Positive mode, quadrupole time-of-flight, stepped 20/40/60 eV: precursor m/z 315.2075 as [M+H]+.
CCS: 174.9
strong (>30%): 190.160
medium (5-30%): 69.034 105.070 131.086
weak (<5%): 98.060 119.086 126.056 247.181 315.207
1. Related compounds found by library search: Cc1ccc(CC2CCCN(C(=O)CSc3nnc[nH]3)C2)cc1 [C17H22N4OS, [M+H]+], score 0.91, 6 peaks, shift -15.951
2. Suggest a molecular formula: C19H26N2O2
3. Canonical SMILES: Cc1ccc(CC2CCCN(C(=O)CNC(=O)C3CC3)C2)cc1
